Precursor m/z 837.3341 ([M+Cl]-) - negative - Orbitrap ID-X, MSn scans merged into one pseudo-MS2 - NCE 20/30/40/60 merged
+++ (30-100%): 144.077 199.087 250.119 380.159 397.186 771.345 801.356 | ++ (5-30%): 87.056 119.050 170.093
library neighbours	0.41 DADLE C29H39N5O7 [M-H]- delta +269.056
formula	C40H50N8O10
smiles	CC(NC(=O)C(N)Cc1ccc(O)cc1)C(=O)NC(Cc1ccccc1)C(=O)NCC(=O)NC(Cc1ccc(O)cc1)C(=O)N1CCCC1C(=O)NC(CO)C(N)=O
name	Dermorphin
